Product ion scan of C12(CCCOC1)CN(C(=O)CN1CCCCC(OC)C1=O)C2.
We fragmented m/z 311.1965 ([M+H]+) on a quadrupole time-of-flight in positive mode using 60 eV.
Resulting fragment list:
pico 67.053 intens. 0.03 = C5H7+
pico 68.049 intens. 0.07 = C4H6N+
pico 70.065 intens. 0.06 = C4H8N+
pico 77.039 intens. 0.04 = C6H5+
pico 79.054 intens. 0.11 = C6H7+
pico 80.049 intens. 0.09 = C5H6N+
pico 81.058 intens. 0.13 = C5H7N+
pico 85.064 intens. 0.03 = C5H9O+
pico 94.065 intens. 0.07 = C6H8N+
pico 96.081 intens. 0.87 = C6H10N+
pico 98.097 intens. 1.00 = C6H12N+
pico 128.108 intens. 0.31 = C7H14NO+
Ion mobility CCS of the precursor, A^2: 175.2
